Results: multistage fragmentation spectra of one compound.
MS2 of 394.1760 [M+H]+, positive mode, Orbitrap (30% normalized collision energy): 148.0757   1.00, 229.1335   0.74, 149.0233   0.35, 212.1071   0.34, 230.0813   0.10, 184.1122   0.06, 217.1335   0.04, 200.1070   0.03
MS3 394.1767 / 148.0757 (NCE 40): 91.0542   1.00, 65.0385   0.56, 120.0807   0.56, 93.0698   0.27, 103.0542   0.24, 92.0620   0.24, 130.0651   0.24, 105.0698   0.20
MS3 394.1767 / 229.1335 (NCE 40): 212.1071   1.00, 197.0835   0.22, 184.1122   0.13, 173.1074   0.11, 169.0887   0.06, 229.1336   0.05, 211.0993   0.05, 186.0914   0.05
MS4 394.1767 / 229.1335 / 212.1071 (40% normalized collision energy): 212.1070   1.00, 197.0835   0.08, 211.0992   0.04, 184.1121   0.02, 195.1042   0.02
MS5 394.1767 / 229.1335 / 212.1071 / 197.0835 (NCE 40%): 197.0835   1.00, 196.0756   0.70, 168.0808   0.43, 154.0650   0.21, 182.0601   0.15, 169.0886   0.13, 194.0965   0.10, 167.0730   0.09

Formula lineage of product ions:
C22H24N3O4+, minus C13H14N2O3 gives C9H10NO+
C22H24N3O4+, minus C8H7NO3 gives C14H17N2O+, minus H3N gives C14H14NO+, minus CH3 gives C13H11NO+
FORMULA: C22H23N3O4
SMILES: Cc1ccc2c(c1)C(=O)NC1(CCN(C(=O)c3ccc4c(c3)OCO4)CC1)N2C
